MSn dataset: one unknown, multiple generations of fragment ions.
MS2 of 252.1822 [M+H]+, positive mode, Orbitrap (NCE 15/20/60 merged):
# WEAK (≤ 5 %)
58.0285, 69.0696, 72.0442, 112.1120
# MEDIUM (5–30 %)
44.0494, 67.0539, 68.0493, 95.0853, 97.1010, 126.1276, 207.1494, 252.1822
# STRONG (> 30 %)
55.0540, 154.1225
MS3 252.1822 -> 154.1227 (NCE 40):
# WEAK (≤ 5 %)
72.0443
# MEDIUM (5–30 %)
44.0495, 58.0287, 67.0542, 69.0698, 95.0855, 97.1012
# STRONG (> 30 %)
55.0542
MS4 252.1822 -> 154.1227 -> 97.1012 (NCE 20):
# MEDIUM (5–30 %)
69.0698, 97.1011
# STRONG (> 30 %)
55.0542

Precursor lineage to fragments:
C12H22N5O+ -(C3H6N4)-> C9H16NO+ -(C2H3NO)-> C7H13+
Formula: C12H21N5O
Smiles: NCc1cn(CC(=O)NCC2CCCCC2)nn1
